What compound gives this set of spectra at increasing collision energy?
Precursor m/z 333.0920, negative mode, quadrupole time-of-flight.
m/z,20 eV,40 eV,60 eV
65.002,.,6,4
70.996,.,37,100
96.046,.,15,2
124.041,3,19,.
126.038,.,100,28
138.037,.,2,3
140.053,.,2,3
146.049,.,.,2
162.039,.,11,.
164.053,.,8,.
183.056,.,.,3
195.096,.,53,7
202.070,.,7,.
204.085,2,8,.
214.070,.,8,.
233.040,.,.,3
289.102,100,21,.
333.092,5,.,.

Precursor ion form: [M-H]-. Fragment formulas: 289.102 C15H17N2O2S-, 195.096 C10H15N2S-, 162.039 C9H8NS-, 126.038 C6H8NS-, 124.041 C6H6NO2-, 96.046 C5H6NO-. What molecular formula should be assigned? C16H18N2O4S. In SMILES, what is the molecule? CCc1nc2c(s1)C(N(C)C(=O)c1cc(C(=O)O)co1)CCC2.
